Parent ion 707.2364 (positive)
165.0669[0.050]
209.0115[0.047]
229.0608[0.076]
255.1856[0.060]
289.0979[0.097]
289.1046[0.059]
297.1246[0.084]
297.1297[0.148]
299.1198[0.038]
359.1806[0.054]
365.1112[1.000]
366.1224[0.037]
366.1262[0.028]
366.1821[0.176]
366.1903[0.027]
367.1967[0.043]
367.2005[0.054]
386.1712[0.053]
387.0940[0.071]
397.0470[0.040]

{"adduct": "[2M+Na]+", "neutral_mass": "342.1249", "formula": "C15H22N2O5S", "smiles": "CC(=O)Nc1cc(S(=O)(=O)NC(CC(C)C)C(=O)O)ccc1C", "instrument": "Bruker timsTOF Pro 2", "collision_energy": "40 eV", "ccs": "257.0"}
